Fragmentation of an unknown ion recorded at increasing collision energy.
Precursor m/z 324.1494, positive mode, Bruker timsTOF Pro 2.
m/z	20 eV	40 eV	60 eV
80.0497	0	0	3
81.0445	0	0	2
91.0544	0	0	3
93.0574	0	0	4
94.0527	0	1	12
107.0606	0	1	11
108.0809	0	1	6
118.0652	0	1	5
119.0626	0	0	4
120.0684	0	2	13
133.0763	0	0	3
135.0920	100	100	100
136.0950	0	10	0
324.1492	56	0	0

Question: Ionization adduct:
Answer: [M+H]+
Question: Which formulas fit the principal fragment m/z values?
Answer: 135.0920 C8H11N2+, 120.0684 C7H8N2+, 107.0606 C6H7N2+, 94.0527 C5H6N2+
Question: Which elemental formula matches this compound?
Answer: C14H21N5O2S
Question: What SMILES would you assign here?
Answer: CC(C)n1cnc(S(=O)(=O)NCc2cn3c(n2)CCCC3)c1
